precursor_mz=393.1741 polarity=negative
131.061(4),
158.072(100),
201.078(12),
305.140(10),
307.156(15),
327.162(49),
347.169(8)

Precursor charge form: [M+HCOO]-
Which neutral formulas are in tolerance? C18H22F2N4O (-0.8 ppm), C19H31Cl2F (-8.0 ppm), C13H28F3N2O3P (-8.8 ppm); 46 CHNOPSFCl formulas within 10 ppm
Neutral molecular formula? C18H22F2N4O
Peak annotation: 327.162 C18H20FN4O-; 307.156 C18H19N4O-; 158.072 C9H8N3-
Proper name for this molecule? N-[2-(4,4-difluorocyclohexyl)ethyl]-5-(1-methyl-1H-pyrazol-4-yl)pyridine-3-carboxamide
Give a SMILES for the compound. Cn1cc(-c2cncc(C(=O)NCCC3CCC(F)(F)CC3)c2)cn1
Instrument: Bruker timsTOF Pro 2
Energy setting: 40 eV
CCS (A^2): 204.4
